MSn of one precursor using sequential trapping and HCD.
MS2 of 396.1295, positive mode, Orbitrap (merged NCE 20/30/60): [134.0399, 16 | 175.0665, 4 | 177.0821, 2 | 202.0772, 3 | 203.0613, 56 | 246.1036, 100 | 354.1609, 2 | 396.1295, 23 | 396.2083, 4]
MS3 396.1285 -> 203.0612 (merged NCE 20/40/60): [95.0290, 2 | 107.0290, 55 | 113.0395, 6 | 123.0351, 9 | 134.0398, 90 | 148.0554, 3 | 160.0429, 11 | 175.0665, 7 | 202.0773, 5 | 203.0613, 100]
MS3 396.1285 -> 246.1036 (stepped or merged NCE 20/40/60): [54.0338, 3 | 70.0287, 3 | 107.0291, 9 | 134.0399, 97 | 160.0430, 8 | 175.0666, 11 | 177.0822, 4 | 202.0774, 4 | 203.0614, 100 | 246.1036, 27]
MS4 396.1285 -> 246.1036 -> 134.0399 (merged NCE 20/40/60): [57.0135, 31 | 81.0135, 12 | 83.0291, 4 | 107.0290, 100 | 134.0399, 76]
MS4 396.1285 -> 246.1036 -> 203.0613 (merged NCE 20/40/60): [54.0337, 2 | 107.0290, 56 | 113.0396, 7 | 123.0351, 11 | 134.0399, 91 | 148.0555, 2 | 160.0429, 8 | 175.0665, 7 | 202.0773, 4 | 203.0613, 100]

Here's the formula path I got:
C20H19FN5OS+ -(C9H11N3S)-> C11H8FN2O+
C20H19FN5OS+ -(C7H6N2S)-> C13H13FN3O+ -(C2H5N)-> C11H8FN2O+
What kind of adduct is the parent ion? [M+H]+. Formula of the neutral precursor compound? C20H18FN5OS. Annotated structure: Cn1nc(-c2ccc(F)cc2)cc1C(=O)NCCn1ccc(-c2ccsc2)n1.
